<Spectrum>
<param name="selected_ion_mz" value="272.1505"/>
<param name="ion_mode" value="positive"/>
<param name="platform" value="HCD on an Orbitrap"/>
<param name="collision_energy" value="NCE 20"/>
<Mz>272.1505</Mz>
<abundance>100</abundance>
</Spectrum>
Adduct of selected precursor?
[M+H]+
Which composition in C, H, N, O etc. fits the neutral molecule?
C14H17N5O
